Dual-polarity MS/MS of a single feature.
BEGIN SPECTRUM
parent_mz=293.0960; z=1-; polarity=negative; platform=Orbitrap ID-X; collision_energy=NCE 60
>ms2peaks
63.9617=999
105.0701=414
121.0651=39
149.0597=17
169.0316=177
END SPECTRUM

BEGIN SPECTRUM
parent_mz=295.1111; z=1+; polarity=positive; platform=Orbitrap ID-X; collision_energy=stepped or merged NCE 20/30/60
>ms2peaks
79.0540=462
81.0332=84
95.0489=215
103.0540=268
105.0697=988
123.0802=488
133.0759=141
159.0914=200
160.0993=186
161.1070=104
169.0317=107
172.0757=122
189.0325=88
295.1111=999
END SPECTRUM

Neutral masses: 294.1033 from 293.0960 as [M-H]-, 294.1038 from 295.1111 as [M+H]+.
Q: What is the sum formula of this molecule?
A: C14H18N2O3S
Q: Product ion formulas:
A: from the [M-H]- precursor, 169.0316 C8H9O2S-; 105.0701 C8H9-; 63.9617 O2S-
Q: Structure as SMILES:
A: c1(C)cc(C)ccc1S(=O)(=O)Nc1cc(C(C)C)on1
